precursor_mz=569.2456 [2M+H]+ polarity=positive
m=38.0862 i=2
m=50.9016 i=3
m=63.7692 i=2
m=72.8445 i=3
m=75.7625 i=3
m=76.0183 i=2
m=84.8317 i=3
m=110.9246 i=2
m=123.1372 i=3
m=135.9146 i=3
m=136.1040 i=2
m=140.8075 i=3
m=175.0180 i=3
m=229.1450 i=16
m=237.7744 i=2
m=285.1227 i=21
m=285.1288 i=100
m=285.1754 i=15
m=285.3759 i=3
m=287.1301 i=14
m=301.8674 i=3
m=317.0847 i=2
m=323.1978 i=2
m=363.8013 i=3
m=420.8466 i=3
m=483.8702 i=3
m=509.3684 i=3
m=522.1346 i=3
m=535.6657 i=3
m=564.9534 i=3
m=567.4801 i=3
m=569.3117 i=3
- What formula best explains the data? C13H20N2O3S
- Give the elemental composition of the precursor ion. C26H41N4O6S2+
- Predicted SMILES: COc1ccccc1S(=O)(=O)NCCC1CCNC1
- Instrument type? Bruker timsTOF Pro 2
- CE: 20 eV
- Collision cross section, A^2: 233.6
